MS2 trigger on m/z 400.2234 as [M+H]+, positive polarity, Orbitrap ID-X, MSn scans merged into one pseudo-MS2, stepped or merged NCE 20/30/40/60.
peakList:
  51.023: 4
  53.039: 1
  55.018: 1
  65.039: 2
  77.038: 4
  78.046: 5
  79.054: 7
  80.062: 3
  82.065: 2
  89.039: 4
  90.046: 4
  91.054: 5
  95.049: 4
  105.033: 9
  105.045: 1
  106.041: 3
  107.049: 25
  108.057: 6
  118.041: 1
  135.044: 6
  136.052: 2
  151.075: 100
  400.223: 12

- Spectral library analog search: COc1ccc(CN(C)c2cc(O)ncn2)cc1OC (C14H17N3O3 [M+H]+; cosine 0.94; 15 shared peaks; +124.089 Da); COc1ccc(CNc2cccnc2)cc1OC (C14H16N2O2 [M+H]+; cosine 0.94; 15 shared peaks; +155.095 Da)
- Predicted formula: C22H29N3O4
- Key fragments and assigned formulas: 151.075 C9H11O2+; 108.057 C7H8O+; 107.049 C7H7O+; 105.033 C7H5O+; 79.054 C6H7+
- Which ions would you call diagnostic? 107.049 = hydroxybenzyl, 91.054 = benzyl/tropylium, 77.038 = phenyl
- What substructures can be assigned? amide, methoxy, tertiary amine, benzene ring, pyridine, piperidine
- Write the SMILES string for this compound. COc1ccc(CN2CCC(NC(=O)c3c(C)cc(C)[nH]c3=O)CC2)cc1OC
- Chemical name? EiM08-38956
